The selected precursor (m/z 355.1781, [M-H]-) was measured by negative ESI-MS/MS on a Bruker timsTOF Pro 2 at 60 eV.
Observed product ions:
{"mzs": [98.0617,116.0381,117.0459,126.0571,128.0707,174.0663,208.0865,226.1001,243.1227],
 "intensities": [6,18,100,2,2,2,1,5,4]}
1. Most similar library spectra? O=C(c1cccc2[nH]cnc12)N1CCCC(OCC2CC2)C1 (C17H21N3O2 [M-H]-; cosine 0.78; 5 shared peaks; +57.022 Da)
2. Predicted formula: C19H24N4O3
3. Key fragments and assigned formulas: 117.0459 C7H5N2-, 116.0381 C7H4N2-, 98.0617 C5H8NO-
4. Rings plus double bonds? 10
5. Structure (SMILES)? CC1(NC(=O)CC2CCOC2)CCN(C(=O)c2cc3cccnc3[nH]2)C1
